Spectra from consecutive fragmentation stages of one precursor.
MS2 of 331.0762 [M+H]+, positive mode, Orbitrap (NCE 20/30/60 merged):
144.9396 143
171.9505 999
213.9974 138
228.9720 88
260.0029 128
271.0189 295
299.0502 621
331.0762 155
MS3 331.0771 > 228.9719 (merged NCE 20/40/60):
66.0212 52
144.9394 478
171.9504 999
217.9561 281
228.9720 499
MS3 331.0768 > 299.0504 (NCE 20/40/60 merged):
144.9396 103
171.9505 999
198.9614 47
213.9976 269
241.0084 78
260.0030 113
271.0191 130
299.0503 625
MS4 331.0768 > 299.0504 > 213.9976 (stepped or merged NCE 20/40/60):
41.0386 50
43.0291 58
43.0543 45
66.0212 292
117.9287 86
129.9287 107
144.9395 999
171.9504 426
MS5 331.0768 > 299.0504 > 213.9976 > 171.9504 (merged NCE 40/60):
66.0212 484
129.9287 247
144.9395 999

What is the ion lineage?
C12H20BrN4O2+ -(C6H14O)-> C6H6BrN4O+
C12H20BrN4O2+ -(CH4O)-> C11H16BrN4O+ -(C4H7NO)-> C7H9BrN3+ -(C3H6)-> C4H3BrN3+
Formula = C12H19BrN4O2
Smiles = COCCCNC(=O)c1nc(NC(C)C)ncc1Br
